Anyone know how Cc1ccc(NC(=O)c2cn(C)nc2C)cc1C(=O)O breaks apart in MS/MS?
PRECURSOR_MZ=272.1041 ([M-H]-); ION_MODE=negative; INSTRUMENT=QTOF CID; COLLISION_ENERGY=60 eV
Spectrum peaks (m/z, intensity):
(93.048 6) | (95.061 6) | (104.052 4) | (106.066 100) | (130.061 5) | (130.066 6) | (131.039 8) | (131.060 5) | (146.060 11) | (158.060 2) | (171.055 7).
Collision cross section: 165.7
